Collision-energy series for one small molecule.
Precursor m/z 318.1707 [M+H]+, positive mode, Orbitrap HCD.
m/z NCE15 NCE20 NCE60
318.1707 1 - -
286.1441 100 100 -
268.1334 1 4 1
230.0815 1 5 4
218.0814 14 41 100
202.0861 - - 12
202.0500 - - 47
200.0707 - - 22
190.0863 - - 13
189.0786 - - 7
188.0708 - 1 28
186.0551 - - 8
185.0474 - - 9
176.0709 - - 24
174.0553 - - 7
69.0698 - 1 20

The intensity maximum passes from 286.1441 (C17H20NO3+) at low energy to 218.0814 (C12H12NO3+) at high energy.
{"fragments": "286.1441 C17H20NO3+, 218.0814 C12H12NO3+, 202.0861 C12H12NO2+, 202.0500 C11H8NO3+, 200.0707 C12H10NO2+, 190.0863 C11H12NO2+, 188.0708 C11H10NO2+, 176.0709 C10H10NO2+", "formula": "C18H23NO4", "class": "Organoheterocyclic compounds > Furopyridines", "smiles": "COc1c2c(nc3occc13)C(CC=C(C)C)(OC)C(O)CC2", "name": "Haplophyllidine", "main_family": "Rutaceae"}
